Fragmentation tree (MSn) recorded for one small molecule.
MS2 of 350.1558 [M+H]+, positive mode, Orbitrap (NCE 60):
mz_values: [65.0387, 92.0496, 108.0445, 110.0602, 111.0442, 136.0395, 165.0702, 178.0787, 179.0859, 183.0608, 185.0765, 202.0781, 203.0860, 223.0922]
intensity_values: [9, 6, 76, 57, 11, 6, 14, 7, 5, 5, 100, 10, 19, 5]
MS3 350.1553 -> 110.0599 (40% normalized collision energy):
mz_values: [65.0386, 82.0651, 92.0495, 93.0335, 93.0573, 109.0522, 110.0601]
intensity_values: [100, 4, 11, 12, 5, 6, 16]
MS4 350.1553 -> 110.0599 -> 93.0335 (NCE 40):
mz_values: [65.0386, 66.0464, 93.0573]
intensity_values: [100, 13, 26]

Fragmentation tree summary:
C22H21FNO2+ -(C16H13FO)-> C6H8NO+ -(H3N)-> C6H5O+
{"formula": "C22H20FNO2", "class": "Benzene and substituted derivatives / Biphenyls and derivatives", "name": "CMPD1", "smiles": "O=C(CCCc1ccc(-c2ccccc2F)cc1)Nc1ccc(O)cc1"}
